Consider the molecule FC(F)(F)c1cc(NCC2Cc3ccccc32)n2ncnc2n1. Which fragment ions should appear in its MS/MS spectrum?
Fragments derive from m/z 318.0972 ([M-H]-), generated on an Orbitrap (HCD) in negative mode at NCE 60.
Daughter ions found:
(41.0140 90);
(66.0092 999);
(68.9953 89) (CF3-);
(83.0358 158);
(92.9952 220);
(132.0310 587) (C5H2N5-);
(134.0155 109);
(154.0216 114) (C6H2F2N3-);
(160.0122 265);
(174.0153 162);
(202.0339 573) (C6H3F3N5-);
(231.0668 86) (C14H7N4-)
